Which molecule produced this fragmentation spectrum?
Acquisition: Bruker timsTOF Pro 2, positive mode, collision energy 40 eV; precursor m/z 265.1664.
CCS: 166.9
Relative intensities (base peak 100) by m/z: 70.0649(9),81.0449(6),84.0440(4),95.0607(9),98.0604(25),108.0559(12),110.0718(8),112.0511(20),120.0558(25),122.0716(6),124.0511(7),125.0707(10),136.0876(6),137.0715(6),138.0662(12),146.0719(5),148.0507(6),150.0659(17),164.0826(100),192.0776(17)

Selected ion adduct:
[M+H]+
Write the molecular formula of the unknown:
C13H20N4O2
What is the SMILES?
CC(C)COc1cncc(NCC2CCC(=O)N2)n1
